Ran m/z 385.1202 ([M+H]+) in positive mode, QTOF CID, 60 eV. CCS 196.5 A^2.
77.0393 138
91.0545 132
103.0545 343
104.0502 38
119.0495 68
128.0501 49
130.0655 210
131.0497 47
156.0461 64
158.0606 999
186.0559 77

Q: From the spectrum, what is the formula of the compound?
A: C20H17FN2O5
Q: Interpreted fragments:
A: 186.0559 C8H9FNO3+; 158.0606 C10H8NO+; 156.0461 C7H7FNO2+; 130.0655 C9H8N+; 128.0501 C6H7FNO+; 119.0495 C8H7O+; 103.0545 C8H7+; 91.0545 C7H7+
Q: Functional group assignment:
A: amide, methoxy, benzene ring, aryl fluoride
Q: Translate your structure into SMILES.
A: COc1cc(OC)c(NC(=O)c2cc(-c3ccc4c(c3)CCO4)no2)cc1F
